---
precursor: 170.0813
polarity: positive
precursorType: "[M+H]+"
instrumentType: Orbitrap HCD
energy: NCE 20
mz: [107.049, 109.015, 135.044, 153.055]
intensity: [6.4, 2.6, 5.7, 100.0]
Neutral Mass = 169.0739
Formula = C8H11NO3
Diagnostic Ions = 107.049 = hydroxybenzyl
Np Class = Alkaloids; Tyrosine alkaloids; Phenylethylamines
Groups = phenol, primary amine, benzene ring
Smiles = NCCc1cc(O)c(O)c(O)c1
Name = 5-Hydroxydopamine
Reported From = Vachellia rigidula
